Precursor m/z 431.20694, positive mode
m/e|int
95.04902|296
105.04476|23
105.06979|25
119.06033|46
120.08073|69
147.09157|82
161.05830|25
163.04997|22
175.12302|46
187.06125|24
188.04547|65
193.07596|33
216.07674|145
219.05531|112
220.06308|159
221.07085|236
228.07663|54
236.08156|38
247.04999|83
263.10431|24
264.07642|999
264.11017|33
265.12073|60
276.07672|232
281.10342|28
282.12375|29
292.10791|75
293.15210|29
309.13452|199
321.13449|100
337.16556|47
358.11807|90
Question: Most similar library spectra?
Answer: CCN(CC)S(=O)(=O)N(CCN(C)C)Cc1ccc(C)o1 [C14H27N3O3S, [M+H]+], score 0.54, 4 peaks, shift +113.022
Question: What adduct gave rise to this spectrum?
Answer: [M+H]+
Question: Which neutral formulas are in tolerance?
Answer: C25H26N4O3 (-1.9 ppm), C17H33ClF2N4O2S (+3.7 ppm), C16H35ClN4O5S (-4.7 ppm); 73 CHNOPSFCl formulas within 5 ppm
Question: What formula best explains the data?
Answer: C25H26N4O3
Question: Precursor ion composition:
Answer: C25H27N4O3+
Question: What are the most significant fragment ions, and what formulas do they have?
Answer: 309.13452 C17H17N4O2+; 276.07672 C16H10N3O2+; 264.07642 C15H10N3O2+; 221.07085 C14H9N2O+; 95.04902 C6H7O+
Question: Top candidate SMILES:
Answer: CCN(CC)c1nc2cc(C(=O)NCc3ccc(C)o3)ccc2c(=O)n1-c1ccccc1
Question: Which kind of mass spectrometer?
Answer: Orbitrap ID-X
Question: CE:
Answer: NCE 60%
